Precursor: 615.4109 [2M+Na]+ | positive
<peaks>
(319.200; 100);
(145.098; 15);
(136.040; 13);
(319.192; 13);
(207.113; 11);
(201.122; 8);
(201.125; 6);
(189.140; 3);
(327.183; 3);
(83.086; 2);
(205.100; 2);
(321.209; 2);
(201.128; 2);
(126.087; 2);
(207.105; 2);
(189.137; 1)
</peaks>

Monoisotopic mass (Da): 296.2100
Composition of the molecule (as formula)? C16H28N2O3
Index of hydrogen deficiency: 4
Putative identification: 2-[(3-methylcyclohexyl)oxy]-N-(1-propanoylpyrrolidin-3-yl)acetamide
Structure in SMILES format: CCC(=O)N1CCC(NC(=O)COC2CCCC(C)C2)C1
MS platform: Bruker timsTOF Pro 2
Which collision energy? 60 eV
Collision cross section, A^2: 262.0
